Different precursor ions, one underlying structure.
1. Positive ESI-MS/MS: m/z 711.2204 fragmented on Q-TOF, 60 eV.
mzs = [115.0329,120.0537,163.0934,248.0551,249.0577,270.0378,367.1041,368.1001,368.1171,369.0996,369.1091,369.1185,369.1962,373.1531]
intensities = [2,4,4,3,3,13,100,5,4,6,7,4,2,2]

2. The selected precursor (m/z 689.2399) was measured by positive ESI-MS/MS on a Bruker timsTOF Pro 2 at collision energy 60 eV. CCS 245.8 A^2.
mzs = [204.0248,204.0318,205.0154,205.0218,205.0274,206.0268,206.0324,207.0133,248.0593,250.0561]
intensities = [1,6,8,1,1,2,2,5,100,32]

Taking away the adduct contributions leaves 344.1156 from 711.2204 as [2M+Na]+, 344.1163 from 689.2399 as [2M+H]+.
Formula: C16H17ClN6O
Fragments: from the [2M+H]+ precursor, 248.0593 C12H11ClN3O+; 205.0154 C10H6ClN2O+; 204.0318 C10H7ClN3+
Smiles: CCc1nncn1CCNC(=O)c1cc(-c2ccccc2Cl)[nH]n1
